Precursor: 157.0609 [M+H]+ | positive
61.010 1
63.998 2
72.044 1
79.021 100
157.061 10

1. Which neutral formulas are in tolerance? C6H8N2O3 (+0.8 ppm), C4H10F2N2S (+2.2 ppm)
2. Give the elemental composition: C6H8N2O3
3. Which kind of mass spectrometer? Orbitrap ID-X
4. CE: NCE 20
